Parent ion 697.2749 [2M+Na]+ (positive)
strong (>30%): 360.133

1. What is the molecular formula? C19H19N3O3
2. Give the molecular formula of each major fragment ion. 360.133 C19H19N3NaO3+
3. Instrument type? Bruker timsTOF Pro 2
4. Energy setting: 20 eV
5. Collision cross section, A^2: 253.7
